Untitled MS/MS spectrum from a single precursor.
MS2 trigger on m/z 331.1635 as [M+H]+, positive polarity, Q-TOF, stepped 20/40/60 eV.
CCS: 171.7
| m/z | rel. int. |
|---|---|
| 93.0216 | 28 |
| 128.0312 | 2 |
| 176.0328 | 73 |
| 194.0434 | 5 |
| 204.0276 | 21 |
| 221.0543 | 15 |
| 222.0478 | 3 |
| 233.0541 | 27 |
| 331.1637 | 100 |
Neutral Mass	330.1555
Precursor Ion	C16H22F3N2O2+
Fragments	233.0541 C9H8F3N2O2+, 221.0543 C8H8F3N2O2+, 204.0276 C8H5F3NO2+, 176.0328 C7H5F3NO+
Formula	C16H21F3N2O2
Rdbe	6
Smiles	CC1CCCC(C)N(C(=O)c2cccc(OCC(F)(F)F)n2)C1
